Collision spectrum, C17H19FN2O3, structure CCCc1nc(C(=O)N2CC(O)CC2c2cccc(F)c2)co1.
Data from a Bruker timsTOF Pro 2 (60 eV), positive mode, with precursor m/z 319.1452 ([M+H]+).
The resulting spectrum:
| m/z | rel. int. | ion |
|---|---|---|
| 80.050 | 19 |  |
| 82.029 | 2 | C4H4NO+ |
| 82.066 | 4 | C5H8N+ |
| 96.009 | 2 |  |
| 110.061 | 100 |  |
| 127.056 | 19 |  |
| 133.046 | 3 | C9H6F+ |
| 138.056 | 56 |  |
| 145.046 | 4 | C10H6F+ |
| 146.054 | 30 | C10H7F+ |
| 151.087 | 2 |  |
| 156.066 | 4 |  |
| 159.061 | 2 |  |
| 185.064 | 3 |  |
